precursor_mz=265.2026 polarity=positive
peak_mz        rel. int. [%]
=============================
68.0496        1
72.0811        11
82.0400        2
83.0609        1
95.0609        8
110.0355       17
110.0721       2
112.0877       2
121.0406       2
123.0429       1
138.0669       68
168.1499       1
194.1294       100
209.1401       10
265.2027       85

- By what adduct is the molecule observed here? [M+H]+
- Which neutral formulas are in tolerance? C14H24N4O (+1.2 ppm), C11H25FN4O2 (-3.1 ppm), C12H29N2O2P (-5.1 ppm), C13H29ClN2O (-5.7 ppm), C13H28O5 (+6.2 ppm); 6 CHNOPSFCl formulas within 10 ppm
- Which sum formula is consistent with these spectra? C14H24N4O
- Peak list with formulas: 209.1401 C10H17N4O+; 194.1294 C10H16N3O+; 138.0669 C6H8N3O+; 95.0609 C5H7N2+; 72.0811 C4H10N+
- SMILES: C(NC(=O)Nc1cnn(CC(C)C)c1CC)C(=C)C
- Instrument: Bruker timsTOF Pro 2
- CE: stepped 20/40/60 eV
- CCS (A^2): 168.3
